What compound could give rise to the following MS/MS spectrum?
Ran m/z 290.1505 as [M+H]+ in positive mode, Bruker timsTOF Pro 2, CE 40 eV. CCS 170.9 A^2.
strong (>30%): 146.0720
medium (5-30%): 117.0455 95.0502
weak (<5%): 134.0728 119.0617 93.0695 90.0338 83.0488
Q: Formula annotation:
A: C15H19N3O3
Q: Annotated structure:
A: Cc1nc(NCC(C(=O)O)C2CCOCC2)ccc1C#N
